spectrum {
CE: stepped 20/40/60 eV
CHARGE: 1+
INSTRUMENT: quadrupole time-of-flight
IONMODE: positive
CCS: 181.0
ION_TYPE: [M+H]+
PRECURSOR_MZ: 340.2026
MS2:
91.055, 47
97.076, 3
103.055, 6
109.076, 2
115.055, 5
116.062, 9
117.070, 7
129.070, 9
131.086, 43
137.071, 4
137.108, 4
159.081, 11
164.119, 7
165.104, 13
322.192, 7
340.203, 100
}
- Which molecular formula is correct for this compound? C20H25N3O2
- Connectivity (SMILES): C1(c2nccn2CC)OCCC1NC(=O)C1(Cc2ccccc2)CC1
